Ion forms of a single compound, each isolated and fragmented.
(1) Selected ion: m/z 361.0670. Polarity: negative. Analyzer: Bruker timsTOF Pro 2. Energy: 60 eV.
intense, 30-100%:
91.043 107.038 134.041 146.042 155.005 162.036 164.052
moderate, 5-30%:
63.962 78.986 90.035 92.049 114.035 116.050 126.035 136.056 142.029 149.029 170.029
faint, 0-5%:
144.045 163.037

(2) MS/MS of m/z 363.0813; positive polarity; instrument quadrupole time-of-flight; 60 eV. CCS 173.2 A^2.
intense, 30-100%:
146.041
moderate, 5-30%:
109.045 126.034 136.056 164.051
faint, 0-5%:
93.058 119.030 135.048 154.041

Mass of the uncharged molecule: 362.0743 from 361.0670 as [M-H]-, 362.0740 from 363.0813 as [M+H]+.
Neutral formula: C17H15FN2O4S
Product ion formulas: from the [M+H]+ precursor, 164.051 C9H7FNO+; 146.041 C9H5FN+; 136.056 C8H7FN+; 126.034 C9H4N+; 109.045 C7H6F+
Substance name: 7-fluoro-N-(2-methanesulfonylphenyl)-2-oxo-1,2,3,4-tetrahydroquinoline-4-carboxamide
Propose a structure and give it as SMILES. CS(=O)(=O)c1ccccc1NC(=O)C1CC(=O)Nc2cc(F)ccc21
